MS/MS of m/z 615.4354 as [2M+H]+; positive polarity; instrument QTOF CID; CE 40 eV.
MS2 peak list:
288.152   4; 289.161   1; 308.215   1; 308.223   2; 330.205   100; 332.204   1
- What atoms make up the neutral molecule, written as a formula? C18H29NO3
- Parent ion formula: C36H59N2O6+
